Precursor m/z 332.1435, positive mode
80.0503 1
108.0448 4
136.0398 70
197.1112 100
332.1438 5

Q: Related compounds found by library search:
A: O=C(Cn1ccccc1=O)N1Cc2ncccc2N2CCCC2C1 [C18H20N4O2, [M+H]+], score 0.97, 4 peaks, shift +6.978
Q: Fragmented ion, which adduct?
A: [M+H]+
Q: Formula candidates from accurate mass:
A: C9H23ClFN7OS (+1.5 ppm), C17H21N3O2S (+2.3 ppm), C12H27FNO4PS (-6.1 ppm); 55 CHNOPSFCl formulas within 10 ppm
Q: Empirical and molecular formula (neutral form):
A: C17H21N3O2S
Q: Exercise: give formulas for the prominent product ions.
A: 197.1112 C10H17N2S+, 136.0398 C7H6NO2+, 108.0448 C6H6NO+
Q: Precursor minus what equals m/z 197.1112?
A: C7H5NO2
Q: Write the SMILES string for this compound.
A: CCc1csc(C2CCCN(C(=O)Cn3ccccc3=O)C2)n1
Q: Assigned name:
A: 1-{2-[3-(4-ethyl-1,3-thiazol-2-yl)piperidin-1-yl]-2-oxoethyl}-1,2-dihydropyridin-2-one
Q: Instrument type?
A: Bruker timsTOF Pro 2
Q: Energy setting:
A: 20 eV
Q: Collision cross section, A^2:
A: 169.2
